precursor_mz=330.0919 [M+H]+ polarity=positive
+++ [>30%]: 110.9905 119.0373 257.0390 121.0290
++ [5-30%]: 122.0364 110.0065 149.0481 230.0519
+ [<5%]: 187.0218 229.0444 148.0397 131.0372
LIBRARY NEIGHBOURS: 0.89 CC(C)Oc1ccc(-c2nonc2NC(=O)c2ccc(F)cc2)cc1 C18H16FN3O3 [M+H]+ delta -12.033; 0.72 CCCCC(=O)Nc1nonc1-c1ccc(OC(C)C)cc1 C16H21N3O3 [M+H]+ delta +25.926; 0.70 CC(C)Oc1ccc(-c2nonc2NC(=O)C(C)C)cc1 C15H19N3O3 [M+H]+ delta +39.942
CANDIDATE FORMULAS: C16H12F5NO (+2.2 ppm), C13H14ClF2N5O (-2.6 ppm), C16H15N3O3S (+3.7 ppm); 71 CHNOPSFCl formulas within 10 ppm
FORMULA: C16H15N3O3S
GROUPS: amide, benzene ring, thiophene
SMILES: CC(C)Oc1ccc(-c2nonc2NC(=O)c2cccs2)cc1
INSTRUMENT: Bruker timsTOF Pro 2
COLLISION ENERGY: 40 eV
